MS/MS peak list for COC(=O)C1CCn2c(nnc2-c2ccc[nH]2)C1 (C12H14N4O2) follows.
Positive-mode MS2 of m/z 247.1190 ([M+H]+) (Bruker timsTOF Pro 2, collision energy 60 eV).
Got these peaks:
Peak m/z: 78.0342 79.0419 80.0372 80.0498 81.0453 92.0373 92.0498 93.0451 95.0607 107.0481 108.0560 117.0576 119.0601 148.0747 185.0830 187.0977
Int.: 19 7 5 12 19 13 13 100 10 18 6 6 6 12 6 26
CCS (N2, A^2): 154.0
